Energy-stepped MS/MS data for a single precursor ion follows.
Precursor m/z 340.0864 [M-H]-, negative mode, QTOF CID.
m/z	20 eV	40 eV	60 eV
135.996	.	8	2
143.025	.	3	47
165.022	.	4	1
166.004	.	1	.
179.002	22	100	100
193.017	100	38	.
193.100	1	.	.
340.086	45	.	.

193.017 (C9H6ClN2O-) rules the low-energy spectrum, and 179.002 (C8H4ClN2O-) rules the high-energy one.
Question: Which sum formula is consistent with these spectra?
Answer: C18H16ClN3O2
Question: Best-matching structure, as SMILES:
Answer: Cc1ccc(C)c(NC(=O)Cn2cnc3cc(Cl)ccc3c2=O)c1
Question: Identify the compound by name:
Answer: 2-(7-chloro-4-oxo-3,4-dihydroquinazolin-3-yl)-N-(2,5-dimethylphenyl)acetamide
